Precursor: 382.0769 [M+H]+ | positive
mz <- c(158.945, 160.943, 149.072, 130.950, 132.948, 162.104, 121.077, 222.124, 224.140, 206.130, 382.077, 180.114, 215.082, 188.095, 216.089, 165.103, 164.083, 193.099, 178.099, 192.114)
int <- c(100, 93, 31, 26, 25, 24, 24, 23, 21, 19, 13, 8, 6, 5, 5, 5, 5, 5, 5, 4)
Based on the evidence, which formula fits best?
C16H20BrN3O3
What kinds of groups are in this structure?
amide; furan; pyrazole; aryl bromide
Assigned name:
rac-(5R,7S)-N-[(5-bromofuran-2-yl)methyl]-N,2,5,7-tetramethyl-2H,4H,5H,7H-pyrano[3,4-c]pyrazole-3-carboxamide
Compound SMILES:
CC1Cc2c(nn(C)c2C(=O)N(C)Cc2ccc(Br)o2)C(C)O1
Instrument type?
Bruker timsTOF Pro 2
Which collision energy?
40 eV
CCS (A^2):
179.5
